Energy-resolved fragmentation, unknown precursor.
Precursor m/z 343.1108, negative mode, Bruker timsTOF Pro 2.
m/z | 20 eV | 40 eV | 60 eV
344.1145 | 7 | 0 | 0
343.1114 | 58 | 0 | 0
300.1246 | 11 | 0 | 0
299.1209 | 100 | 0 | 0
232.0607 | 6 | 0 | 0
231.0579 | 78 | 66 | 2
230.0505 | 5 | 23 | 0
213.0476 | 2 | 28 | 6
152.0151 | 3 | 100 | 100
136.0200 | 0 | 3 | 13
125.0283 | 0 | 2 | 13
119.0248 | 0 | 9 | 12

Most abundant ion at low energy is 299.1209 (C17H16FN2O2-); at high energy it is 152.0151 (C7H3FNO2-).
Adduct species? [M-H]-
Peak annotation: 299.1209 C17H16FN2O2-; 231.0579 C12H8FN2O2-; 230.0505 C12H7FN2O2-; 213.0476 C12H6FN2O-; 152.0151 C7H3FNO2-; 136.0200 C7H3FNO-; 125.0283 C6H4FNO-; 119.0248 C6H3N2O-
Predicted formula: C18H17FN2O4
Proposed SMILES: c1cc(F)cc(OC2CCCC2)c1NC(=O)c1cncc(C(=O)O)c1
Compound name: 5-{[2-(cyclopentyloxy)-4-fluorophenyl]carbamoyl}pyridine-3-carboxylic acid
